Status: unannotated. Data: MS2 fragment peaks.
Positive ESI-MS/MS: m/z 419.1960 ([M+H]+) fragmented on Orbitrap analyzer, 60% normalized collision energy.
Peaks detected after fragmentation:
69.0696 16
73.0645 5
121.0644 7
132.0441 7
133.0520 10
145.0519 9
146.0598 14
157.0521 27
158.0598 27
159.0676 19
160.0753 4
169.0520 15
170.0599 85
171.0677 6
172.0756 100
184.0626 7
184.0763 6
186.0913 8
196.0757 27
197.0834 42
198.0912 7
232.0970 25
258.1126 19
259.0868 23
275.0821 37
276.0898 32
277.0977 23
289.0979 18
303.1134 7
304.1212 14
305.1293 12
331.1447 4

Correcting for [M+H]+, the parent compound comes out at 419.1960 - 1.0073 = 418.1887 Da.
Q: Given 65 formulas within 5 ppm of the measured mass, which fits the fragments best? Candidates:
C25H26N2O4 -1.3 ppm, 100%
C18H23FN8O3 +2.4 ppm, 97%
C18H26N8O2S -2.9 ppm, 97%
Best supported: C25H26N2O4, mass error -1.3 ppm, RDBE 14.
Identify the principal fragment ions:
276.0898 C17H12N2O2+, loss of C8H15O2
275.0821 C17H11N2O2+, loss of C8H16O2
197.0834 C13H11NO+, loss of C12H16NO3
196.0757 C13H10NO+, loss of C12H17NO3
172.0756 C11H10NO+, loss of C14H17NO3
170.0599 C11H8NO+, loss of C14H19NO3
157.0521 C10H7NO+, loss of C15H20NO3
Structural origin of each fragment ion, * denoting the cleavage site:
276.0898 *N1C(=CC=Cc2oc3ccccc3[n+]2*)Oc2ccccc21
275.0821 *N1C(=CC=Cc2oc3ccccc3[n+]2*)Oc2ccccc21
172.0756 *C=Cc1oc2ccccc2[n+]1CC*
170.0599 *C=CC=C1Oc2ccccc2N1C*
The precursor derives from CY2 (C25H26N2O4), SMILES CCN1C(=CC=Cc2oc3ccccc3[n+]2CCCCCC(=O)[O-])Oc2ccccc21.
